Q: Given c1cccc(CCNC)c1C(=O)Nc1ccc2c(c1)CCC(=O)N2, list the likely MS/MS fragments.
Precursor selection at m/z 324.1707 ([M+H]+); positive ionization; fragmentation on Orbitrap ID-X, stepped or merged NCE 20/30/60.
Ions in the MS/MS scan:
abundant (above 30% of base peak) | 103.0541 [C8H7+], 131.0490 [C9H7O+], 162.0913 [C10H12NO+], 293.1285 [C18H17N2O2+]
less abundant (5-30%) | 44.0495 [C2H6N+], 105.0698 [C8H9+], 144.0807 [C10H10N+], 161.0709 [C9H9N2O+], 324.1706 [C19H22N3O2+]
low abundance (below 5%) | 163.0866 [C9H11N2O+], 175.0867 [C10H11N2O+], 275.1183 [C18H15N2O+]
